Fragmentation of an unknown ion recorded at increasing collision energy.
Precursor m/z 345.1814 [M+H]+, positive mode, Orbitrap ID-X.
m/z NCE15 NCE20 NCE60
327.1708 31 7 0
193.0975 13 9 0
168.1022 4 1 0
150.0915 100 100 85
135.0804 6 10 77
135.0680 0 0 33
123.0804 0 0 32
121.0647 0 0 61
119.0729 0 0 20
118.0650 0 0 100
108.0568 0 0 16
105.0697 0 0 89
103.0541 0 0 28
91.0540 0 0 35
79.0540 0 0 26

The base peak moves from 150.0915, C9H12NO+, at the lowest energy to 118.0650, C8H8N+, at the highest.
{"fragments": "327.1708 C19H23N2O3+; 193.0975 C10H13N2O2+; 150.0915 C9H12NO+; 135.0804 C9H11O+; 135.0680 C8H9NO+; 123.0804 C8H11O+; 121.0647 C8H9O+; 119.0729 C8H9N+", "formula": "C19H24N2O4", "smiles": "COc1cccc(C(O)CNC(=O)NC(C)c2cccc(OC)c2)c1"}
